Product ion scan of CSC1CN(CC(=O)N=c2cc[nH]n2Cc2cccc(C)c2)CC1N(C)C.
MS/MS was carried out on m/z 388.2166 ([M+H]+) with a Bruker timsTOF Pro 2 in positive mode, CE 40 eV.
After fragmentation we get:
{77.0387, 23} C6H5+; {79.0548, 28} C6H7+; {80.0499, 84} C5H6N+; {105.0703, 999} C8H9+; {128.0538, 22} C6H10NS+; {130.0689, 24} C6H12NS+; {156.0481, 36} C7H10NOS+; {184.1123, 63}; {200.1179, 40} C12H14N3+; {224.1179, 30}.
